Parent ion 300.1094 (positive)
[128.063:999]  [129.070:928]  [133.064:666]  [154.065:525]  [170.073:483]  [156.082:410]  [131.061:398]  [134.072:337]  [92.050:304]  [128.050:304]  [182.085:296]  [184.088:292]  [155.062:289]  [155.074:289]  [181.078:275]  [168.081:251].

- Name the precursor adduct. [M+H]+
- Determine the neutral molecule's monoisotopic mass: 299.1018
- Formulas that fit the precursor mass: C14H13N5O3 (+1.0 ppm), C10H18FNO8 (+1.6 ppm), C9H13F4N5O2 (+5.3 ppm), C14H16ClF2N3 (+6.8 ppm), C12H12F3N5O (+9.1 ppm); 32 CHNOPSFCl formulas within 10 ppm
- Determine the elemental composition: C14H13N5O3
- Which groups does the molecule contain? carboxylic acid; lactam; benzene ring
- SMILES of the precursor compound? O=C(O)CCC12CCC(=O)N1c1ccccc1-c1nnnn12
- Instrument: Bruker timsTOF Pro 2
- Collision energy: 60 eV
- CCS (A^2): 160.6
